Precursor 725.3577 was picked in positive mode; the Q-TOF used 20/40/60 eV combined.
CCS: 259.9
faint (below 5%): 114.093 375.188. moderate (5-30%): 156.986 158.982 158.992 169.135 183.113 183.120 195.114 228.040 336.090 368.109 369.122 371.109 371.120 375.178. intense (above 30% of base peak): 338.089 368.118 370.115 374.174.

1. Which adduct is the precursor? [2M+Na]+
2. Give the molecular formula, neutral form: C19H26FNO4
3. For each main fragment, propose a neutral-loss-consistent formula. 374.174 C19H26FNNaO4+, 114.093 C6H12NO+
4. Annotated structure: CCOC1CC(NC(=O)COc2cc(C)ccc2F)C12CCOCC2
